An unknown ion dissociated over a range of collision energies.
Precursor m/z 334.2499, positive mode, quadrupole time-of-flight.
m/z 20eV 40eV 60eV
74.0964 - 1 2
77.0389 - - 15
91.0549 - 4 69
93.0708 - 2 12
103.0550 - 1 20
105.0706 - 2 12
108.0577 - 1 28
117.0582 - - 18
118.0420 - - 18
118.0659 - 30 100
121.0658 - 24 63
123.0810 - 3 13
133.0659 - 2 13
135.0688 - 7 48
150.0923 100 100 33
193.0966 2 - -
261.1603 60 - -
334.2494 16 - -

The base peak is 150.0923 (C9H12NO+) when the collision energy is low and 118.0659 (C8H8N+) when it is high.
ADDUCT: [M+H]+
FRAGMENTS: 261.1603 C15H21N2O2+, 150.0923 C9H12NO+, 135.0688 C8H9NO+, 133.0659 C9H9O+, 123.0810 C8H11O+, 121.0658 C8H9O+, 118.0659 C8H8N+, 105.0706 C8H9+
FORMULA: C19H31N3O2
SMILES: CCN(CC)C(CNC(=O)NC1CCCC1)c1cccc(OC)c1
